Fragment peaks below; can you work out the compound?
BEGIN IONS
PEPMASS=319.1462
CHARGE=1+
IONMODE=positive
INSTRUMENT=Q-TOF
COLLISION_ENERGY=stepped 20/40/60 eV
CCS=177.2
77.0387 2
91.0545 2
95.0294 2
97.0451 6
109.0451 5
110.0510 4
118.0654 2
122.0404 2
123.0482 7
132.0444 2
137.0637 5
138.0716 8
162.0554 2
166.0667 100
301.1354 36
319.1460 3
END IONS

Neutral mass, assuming [M+H]+: 319.1462 - 1.0073 = 318.1389 Da.
Note: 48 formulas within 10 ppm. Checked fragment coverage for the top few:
C10H19FN8OS +0.8 ppm, 79%
C8H21F2N6O3P +2.6 ppm, 81%
C17H19FN2O3 +3.0 ppm, 98%
C12H20ClFN6O +5.7 ppm, 96%
Formula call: C17H19FN2O3 | +3.0 ppm | RDBE 9
Explained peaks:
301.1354 C17H18FN2O2+, loss of water (H2O)
166.0667 C9H9FNO+, loss of C8H11NO2
138.0716 C8H9FN+, loss of C9H11NO3
137.0637 C8H8FN+, loss of C9H12NO3
123.0482 C7H6FN+, loss of C10H14NO3
109.0451 C7H6F+, loss of C10H14N2O3; fluorobenzyl
97.0451 C6H6F+, loss of C11H14N2O3
Everything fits COc1ccc(NC(=O)c2ccc(N(C)C)cc2F)cc1CO, a C17H19FN2O3 molecule.
